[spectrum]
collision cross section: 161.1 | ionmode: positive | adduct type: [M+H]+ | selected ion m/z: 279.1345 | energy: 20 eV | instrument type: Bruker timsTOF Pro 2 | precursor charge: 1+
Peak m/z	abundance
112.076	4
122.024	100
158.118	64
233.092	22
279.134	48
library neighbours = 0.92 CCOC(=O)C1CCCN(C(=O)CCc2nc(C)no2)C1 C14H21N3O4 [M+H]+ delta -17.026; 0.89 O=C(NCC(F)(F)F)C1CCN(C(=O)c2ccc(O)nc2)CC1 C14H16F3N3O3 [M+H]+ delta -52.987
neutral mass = 278.1267
formula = C14H18N2O4
precursor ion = C14H19N2O4+
fragments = 233.092 C12H13N2O3+, 158.118 C8H16NO2+, 122.024 C6H4NO2+
smiles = CCOC(=O)C1CCCN(C(=O)c2cccnc2O)C1
name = ethyl 1-(2-hydroxypyridine-3-carbonyl)piperidine-3-carboxylate
